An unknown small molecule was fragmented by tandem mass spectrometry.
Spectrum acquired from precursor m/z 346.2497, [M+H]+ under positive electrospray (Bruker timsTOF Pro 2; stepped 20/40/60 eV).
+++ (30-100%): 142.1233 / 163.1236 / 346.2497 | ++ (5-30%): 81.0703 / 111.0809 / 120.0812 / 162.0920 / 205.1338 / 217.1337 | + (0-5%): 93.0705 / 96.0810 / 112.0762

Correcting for [M+H]+, the parent compound comes out at 346.2497 - 1.0073 = 345.2424 Da.
Q: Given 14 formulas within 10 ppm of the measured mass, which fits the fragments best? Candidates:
C17H32FN3O3 -1.0 ppm, 58%
C20H31N3O2 +2.3 ppm, 100%
C18H36NO3P -2.5 ppm, 58%
C13H28FN9O +6.8 ppm, 84%
C20H31N3O2 is favoured by the fragmentation data (+2.3 ppm; RDBE 7).
Fragment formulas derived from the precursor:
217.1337 C13H17N2O+, loss of C7H15NO
205.1338 C12H17N2O+, loss of C8H15NO
163.1236 C10H15N2+, loss of C10H17NO2
162.0920 C10H12NO+, loss of C10H20N2O
142.1233 C8H16NO+, loss of C12H16N2O
120.0812 C8H10N+, loss of C12H22N2O2
112.0762 C6H10NO+, loss of C14H22N2O
111.0809 C7H11O+, loss of C13H21N3O
81.0703 C6H9+, loss of C14H23N3O2
Assigned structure CC1(CNCCC(=O)N2CCN(c3ccccc3)CC2)CCOCC1; molecular formula C20H31N3O2.
